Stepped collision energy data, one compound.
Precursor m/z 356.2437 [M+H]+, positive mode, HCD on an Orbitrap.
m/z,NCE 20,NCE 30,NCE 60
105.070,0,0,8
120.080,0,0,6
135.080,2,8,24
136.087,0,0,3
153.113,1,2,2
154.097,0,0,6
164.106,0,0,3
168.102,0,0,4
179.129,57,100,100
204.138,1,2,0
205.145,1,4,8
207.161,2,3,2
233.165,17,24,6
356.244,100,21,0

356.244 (C20H30N5O+) dominates at low energy and 179.129 (C9H15N4+) at high energy.
{"fragments": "179.129 C9H15N4+, 135.080 C9H11O+", "formula": "C20H29N5O", "smiles": "c1(OC)ccc(CCN2CCN(c3nc(C)cc(N(C)C)n3)CC2)cc1"}
